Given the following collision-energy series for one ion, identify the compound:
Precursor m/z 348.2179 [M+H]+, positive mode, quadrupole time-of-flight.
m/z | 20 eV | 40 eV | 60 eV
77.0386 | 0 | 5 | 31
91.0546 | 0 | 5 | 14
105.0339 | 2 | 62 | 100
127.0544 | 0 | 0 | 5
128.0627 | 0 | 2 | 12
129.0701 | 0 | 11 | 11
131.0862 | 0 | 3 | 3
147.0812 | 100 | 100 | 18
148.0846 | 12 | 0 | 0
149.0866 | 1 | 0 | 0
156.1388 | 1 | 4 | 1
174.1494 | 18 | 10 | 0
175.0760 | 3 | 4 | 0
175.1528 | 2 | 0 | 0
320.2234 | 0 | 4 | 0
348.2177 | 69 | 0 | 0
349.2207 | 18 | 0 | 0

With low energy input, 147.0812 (C10H11O+) is the prominent product ion; with high energy input, 105.0339 (C7H5O+) is.
{"fragments": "174.1494 C9H20NO2+; 147.0812 C10H11O+; 129.0701 C10H9+; 128.0627 C10H8+; 105.0339 C7H5O+; 91.0546 C7H7+; 77.0386 C6H5+", "formula": "C20H29NO4", "name": "2-[4-(2-hydroxyethyl)-1-(2-phenyloxolane-2-carbonyl)piperidin-4-yl]ethan-1-ol", "smiles": "O=C(N1CCC(CCO)(CCO)CC1)C1(c2ccccc2)CCCO1"}
